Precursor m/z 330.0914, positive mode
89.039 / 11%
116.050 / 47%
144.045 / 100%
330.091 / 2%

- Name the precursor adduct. [M+H]+
- Formulas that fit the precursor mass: C16H15N3O3S (+2.2 ppm), C10H18Cl2FN5O2 (+6.0 ppm), C18H13F2NO3 (-6.8 ppm), C18H16ClNO3 (+6.8 ppm); 71 CHNOPSFCl formulas within 10 ppm
- What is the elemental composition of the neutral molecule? C16H15N3O3S
- Identify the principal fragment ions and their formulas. 144.045 C9H6NO+; 116.050 C8H6N+
- What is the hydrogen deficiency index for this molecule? 11
- Annotated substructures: ester, amide, pyridine, thiazole
- Annotation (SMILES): CCOC(=O)c1csc(CNC(=O)c2cc3ccccn3c2)n1
- Instrument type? Bruker timsTOF Pro 2
- Energy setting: 20/40/60 eV combined
- CCS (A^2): 179.0
